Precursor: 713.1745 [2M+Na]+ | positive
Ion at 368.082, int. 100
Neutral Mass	345.0925
Formula	C17H13F2N3O3
Instrument	Bruker timsTOF Pro 2
Collision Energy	stepped 20/40/60 eV
Ccs	237.0
